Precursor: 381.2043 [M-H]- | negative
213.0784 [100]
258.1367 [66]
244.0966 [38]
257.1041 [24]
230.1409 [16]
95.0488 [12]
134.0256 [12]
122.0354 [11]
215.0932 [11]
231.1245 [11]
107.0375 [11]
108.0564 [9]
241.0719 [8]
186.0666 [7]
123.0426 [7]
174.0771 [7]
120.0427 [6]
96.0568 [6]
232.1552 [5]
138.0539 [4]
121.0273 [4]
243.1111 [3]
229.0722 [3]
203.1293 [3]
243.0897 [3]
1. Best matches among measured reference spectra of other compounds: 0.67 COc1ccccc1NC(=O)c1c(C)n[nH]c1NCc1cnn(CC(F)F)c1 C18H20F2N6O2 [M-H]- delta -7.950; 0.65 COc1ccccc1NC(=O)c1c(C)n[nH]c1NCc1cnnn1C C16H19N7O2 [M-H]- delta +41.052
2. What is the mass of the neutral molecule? 382.2117
3. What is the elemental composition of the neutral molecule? C20H26N6O2
4. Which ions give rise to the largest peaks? 258.1367 C13H16N5O-, 257.1041 C13H13N4O2-, 244.0966 C12H12N4O2-, 230.1409 C12H16N5-, 213.0784 C11H9N4O-, 134.0256 C7H4NO2-, 122.0354 C5H4N3O-, 95.0488 C6H7O-
5. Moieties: amide, methoxy, benzene ring, pyrazole
6. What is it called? N-(2-methoxyphenyl)-3-methyl-5-({[1-(2-methylpropyl)-1H-pyrazol-5-yl]methyl}amino)-1H-pyrazole-4-carboxamide
7. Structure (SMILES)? COc1ccccc1NC(=O)c1c(C)n[nH]c1NCc1ccnn1CC(C)C
8. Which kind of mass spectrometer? Bruker timsTOF Pro 2
9. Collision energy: 40 eV
10. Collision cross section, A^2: 197.6
